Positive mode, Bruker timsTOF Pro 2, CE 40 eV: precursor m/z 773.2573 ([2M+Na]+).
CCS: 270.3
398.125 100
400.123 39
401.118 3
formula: C19H22ClN3O3
rdbe: 10
